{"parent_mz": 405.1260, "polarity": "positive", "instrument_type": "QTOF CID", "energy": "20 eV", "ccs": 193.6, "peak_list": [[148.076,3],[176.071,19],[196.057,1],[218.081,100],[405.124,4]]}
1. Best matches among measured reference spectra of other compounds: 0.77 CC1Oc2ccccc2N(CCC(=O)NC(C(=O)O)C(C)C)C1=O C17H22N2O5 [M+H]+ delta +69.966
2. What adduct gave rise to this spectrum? [M+H]+
3. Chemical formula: C20H18F2N2O5
4. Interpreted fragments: 218.081 C12H12NO3+, 176.071 C10H10NO2+
5. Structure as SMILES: CC1Oc2ccccc2N(CCC(=O)NC(C(=O)O)c2ccc(F)cc2F)C1=O
